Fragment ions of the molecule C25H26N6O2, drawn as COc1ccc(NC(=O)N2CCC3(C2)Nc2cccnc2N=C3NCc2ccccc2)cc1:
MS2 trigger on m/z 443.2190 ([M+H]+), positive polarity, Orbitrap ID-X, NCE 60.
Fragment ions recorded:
91.054 999 | 148.087 184 | 160.087 404 | 161.082 305 | 170.071 189 | 187.098 497 | 203.117 141 | 251.129 235
